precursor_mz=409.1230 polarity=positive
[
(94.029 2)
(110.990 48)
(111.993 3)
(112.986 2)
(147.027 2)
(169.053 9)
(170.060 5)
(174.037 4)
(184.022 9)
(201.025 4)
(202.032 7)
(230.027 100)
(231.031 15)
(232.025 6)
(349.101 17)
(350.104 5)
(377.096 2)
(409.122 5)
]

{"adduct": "[M+H]+", "neutral_mass": "408.1144", "formula": "C22H20N2O4S", "precursor_ion": "C22H21N2O4S+", "fragments": "349.101 C20H17N2O2S+; 230.027 C12H8NO2S+; 110.990 C5H3OS+", "smiles": "COC(=O)C(Cc1ccccc1)NC(=O)c1cccc(NC(=O)c2cccs2)c1", "instrument": "Bruker timsTOF Pro 2", "collision_energy": "stepped 20/40/60 eV", "ccs": "195.3"}
